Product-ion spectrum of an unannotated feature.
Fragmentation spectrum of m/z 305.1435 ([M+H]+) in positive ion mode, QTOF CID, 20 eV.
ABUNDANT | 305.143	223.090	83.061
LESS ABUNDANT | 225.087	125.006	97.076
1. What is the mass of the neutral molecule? 304.1358
2. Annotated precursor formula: C15H21N4OS+
3. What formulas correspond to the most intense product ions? 223.090 C11H15N2OS+; 125.006 C6H5OS+; 97.076 C5H9N2+; 83.061 C4H7N2+
4. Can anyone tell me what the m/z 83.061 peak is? C4H7N2+
5. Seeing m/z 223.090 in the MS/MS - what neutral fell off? C4H6N2
6. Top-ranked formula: C15H20N4OS
7. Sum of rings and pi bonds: 8
8. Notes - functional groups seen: amide, tertiary amine, piperazine, thiophene, imidazole
9. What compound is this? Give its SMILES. Cc1ccc(C(=O)N2CCN(C)C(c3nccn3C)C2)s1
